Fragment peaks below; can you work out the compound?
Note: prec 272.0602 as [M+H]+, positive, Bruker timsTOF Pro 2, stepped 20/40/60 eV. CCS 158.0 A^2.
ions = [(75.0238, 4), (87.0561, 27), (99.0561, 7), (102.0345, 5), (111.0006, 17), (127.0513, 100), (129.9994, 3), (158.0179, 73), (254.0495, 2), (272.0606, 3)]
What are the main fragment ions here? 158.0179 C7H6ClFN+, 127.0513 C5H7N2O2+, 87.0561 C3H7N2O+. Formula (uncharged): C11H11ClFN3O2. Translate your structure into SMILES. O=C(CNc1ccc(Cl)cc1F)N1CCNC1=O. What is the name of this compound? 1-{2-[(4-chloro-2-fluorophenyl)amino]acetyl}imidazolidin-2-one.
